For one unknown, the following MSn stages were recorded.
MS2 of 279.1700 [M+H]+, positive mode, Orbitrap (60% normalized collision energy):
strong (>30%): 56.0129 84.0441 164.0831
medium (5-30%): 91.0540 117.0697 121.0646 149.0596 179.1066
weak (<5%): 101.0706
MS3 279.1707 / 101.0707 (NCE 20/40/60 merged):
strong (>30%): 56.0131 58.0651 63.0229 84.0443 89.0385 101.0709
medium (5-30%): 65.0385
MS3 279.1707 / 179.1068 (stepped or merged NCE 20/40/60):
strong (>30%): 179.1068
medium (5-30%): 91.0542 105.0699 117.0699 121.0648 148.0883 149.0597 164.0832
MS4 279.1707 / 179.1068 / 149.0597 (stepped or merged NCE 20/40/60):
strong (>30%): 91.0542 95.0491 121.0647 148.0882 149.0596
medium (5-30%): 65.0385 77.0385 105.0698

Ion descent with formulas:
C15H23N2O3+, minus C11H14O2 gives C4H9N2O+
C15H23N2O3+, minus C4H8N2O gives C11H15O2+, minus C2H6 gives C9H9O2+
Empirical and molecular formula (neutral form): C15H22N2O3
Structure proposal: COc1cc(C)c(C(C)NC(=O)N2CCC2)cc1OC
